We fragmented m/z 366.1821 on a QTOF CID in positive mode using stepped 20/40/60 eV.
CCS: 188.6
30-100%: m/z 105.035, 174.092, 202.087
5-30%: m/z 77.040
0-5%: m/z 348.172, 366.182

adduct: [M+H]+
formula: C21H23N3O3
groups: amide, benzene ring, pyrrolidine
smiles: O=C(NCCNC(=O)C1CCCN1C(=O)c1ccccc1)c1ccccc1
